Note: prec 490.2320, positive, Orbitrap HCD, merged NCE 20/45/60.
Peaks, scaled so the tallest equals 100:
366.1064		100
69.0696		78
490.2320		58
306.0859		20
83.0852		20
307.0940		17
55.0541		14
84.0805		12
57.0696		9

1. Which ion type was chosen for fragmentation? [M+H]+
2. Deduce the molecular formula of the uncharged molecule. C26H30F3N3O3
3. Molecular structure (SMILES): CC1CC(n2c(Nc3ccc(OC(F)(F)F)cc3)nc3cc(CCC(=O)O)ccc32)CC(C)(C)C1
